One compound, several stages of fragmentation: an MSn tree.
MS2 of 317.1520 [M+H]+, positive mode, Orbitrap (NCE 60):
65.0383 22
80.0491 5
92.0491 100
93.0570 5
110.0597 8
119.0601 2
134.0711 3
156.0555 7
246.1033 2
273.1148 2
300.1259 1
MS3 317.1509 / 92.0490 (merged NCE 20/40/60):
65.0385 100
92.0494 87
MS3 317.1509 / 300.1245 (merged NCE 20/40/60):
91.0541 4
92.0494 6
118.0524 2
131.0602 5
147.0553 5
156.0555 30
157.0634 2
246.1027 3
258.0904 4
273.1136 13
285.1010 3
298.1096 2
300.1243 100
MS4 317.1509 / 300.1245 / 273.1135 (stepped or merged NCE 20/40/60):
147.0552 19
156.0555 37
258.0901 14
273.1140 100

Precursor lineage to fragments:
C18H17N6+, minus C12H11N5 gives C6H6N+
C18H17N6+, minus H3N gives C18H14N5+, minus CHN gives C17H13N4+
- Suggest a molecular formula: C18H16N6
- Elucidated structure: Cc1cccc(-n2ncc3c(NCc4cccnc4)ncnc32)c1
